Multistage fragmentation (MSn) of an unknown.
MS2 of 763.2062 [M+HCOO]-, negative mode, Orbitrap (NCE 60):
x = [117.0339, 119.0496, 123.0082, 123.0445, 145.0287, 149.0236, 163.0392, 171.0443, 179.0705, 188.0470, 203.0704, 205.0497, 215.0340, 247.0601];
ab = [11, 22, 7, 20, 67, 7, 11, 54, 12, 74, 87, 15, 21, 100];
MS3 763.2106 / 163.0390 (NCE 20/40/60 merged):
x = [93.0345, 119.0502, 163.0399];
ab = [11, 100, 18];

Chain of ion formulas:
C35H39O19-, minus C26H32O16 gives C9H7O3-
Formula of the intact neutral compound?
C34H38O17
Molecule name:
Aloenin B
Structure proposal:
COc1cc(-c2c(C)cc(OC3OC(CO)C(O)C(O)C3O)cc2OC2OC(CO)C(O)C(O)C2OC(=O)C=Cc2ccc(O)cc2)oc(=O)c1
Which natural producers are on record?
Aloe vera, Aloe ferox, Aloe castellorum and 1 more
